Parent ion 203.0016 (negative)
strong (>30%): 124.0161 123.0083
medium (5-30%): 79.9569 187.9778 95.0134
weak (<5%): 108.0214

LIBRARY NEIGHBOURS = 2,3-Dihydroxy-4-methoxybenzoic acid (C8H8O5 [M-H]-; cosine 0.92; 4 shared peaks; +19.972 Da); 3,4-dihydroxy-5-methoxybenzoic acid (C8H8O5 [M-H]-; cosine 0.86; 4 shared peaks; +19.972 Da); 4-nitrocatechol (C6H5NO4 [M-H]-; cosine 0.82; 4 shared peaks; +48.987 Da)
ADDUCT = [M-H]-
NEUTRAL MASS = 204.0092
FORMULA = C7H8O5S
FRAGMENTS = 187.9778 C6H4O5S-; 79.9569 O3S-
RDBE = 4
GROUPS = phenol; methoxy; sulfonic acid; benzene ring
SMILES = COc1cc(S(=O)(=O)O)ccc1O
NAME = 4-hydroxy-3-methoxybenzenesulfonic acid
INSTRUMENT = Orbitrap ID-X
COLLISION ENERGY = 60% (normalized)
